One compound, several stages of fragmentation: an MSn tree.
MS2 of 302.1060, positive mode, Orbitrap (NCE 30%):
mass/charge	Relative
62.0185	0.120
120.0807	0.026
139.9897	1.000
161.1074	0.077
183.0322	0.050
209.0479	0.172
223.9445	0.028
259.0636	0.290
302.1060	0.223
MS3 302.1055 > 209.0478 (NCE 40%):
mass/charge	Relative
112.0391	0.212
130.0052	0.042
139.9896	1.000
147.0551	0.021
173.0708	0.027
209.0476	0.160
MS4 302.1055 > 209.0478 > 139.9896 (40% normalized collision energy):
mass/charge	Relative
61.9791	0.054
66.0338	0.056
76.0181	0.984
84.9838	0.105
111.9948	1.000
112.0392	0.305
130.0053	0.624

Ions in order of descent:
C16H17ClN3O+ -(C6H7N)-> C10H10ClN2O+ -(C4H7N)-> C6H3ClNO+
How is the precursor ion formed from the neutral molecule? [M+H]+. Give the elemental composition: C16H16ClN3O. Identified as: 1-(2-CHLORONICOTINOYL)-4-PHENYLPIPERAZINE. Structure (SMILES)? c1cccc(N2CCN(C(=O)c3cccnc3Cl)CC2)c1.
